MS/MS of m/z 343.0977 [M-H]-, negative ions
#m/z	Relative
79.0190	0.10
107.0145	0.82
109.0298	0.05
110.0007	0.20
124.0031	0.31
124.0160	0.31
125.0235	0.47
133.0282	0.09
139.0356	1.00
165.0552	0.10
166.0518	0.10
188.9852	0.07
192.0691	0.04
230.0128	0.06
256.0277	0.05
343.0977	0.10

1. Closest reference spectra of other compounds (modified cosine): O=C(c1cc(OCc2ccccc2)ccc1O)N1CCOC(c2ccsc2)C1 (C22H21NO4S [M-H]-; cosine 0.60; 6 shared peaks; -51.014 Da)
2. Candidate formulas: C9H19Cl2FN8O (+2.0 ppm), C14H20N2O6S (+2.2 ppm), C17H19F3O2S (-2.4 ppm), C23H12N4 (-3.5 ppm); 91 CHNOPSFCl formulas within 10 ppm
3. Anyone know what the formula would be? C14H20N2O6S
4. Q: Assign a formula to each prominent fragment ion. 256.0277 C10H10NO5S-; 230.0128 C8H8NO5S-; 188.9852 C6H5O5S-; 125.0235 C6H5O3-; 124.0160 C6H4O3-; 110.0007 C5H2O3-; 107.0145 C6H3O2-; 79.0190 C5H3O-
5. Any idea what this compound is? methyl 5-{[3-(morpholin-4-yl)cyclobutyl]sulfamoyl}furan-2-carboxylate
6. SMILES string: C1COCCN1C1CC(NS(=O)(=O)c2ccc(C(=O)OC)o2)C1
7. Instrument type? Bruker timsTOF Pro 2
8. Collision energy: 40 eV
9. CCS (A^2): 185.4
